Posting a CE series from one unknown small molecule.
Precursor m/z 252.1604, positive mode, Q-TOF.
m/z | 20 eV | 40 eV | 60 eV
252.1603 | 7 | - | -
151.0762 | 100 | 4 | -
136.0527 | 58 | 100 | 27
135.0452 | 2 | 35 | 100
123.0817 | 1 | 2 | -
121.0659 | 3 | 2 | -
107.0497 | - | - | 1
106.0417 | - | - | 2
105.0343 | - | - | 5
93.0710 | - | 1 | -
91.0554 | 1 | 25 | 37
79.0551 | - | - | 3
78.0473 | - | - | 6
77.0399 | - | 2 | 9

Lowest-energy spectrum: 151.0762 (C9H11O2+) on top. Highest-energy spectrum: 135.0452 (C8H7O2+) on top.
{"adduct": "[M+H]+", "fragments": "151.0762 C9H11O2+, 136.0527 C8H8O2+, 135.0452 C8H7O2+, 91.0554 C7H7+", "formula": "C14H21NO3", "smiles": "COc1cccc(CNC2CCOCC2)c1OC"}
